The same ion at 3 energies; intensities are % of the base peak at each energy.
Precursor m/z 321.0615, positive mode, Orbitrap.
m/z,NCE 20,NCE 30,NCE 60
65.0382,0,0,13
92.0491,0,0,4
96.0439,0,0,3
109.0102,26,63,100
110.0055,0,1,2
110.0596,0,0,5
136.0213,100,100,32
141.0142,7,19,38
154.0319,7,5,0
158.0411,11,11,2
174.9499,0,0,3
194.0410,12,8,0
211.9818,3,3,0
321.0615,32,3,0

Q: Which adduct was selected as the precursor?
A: [M+H]+
Q: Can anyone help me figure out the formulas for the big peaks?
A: 158.0411 C7H6F2NO+, 141.0142 C7H3F2O+
Q: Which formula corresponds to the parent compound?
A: C14H10F2N4OS
Q: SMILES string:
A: c1ccc(F)c(C(=O)NCc2cn(-c3ccsc3)nn2)c1F
